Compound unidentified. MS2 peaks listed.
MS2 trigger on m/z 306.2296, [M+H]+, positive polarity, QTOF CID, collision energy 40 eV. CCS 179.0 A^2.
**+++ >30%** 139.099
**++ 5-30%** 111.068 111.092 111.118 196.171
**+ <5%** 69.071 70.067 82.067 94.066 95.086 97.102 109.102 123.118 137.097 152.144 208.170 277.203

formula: C16H27N5O
smiles: NCC(C(=O)N1CCCn2nncc2C1)C1CCCCCC1
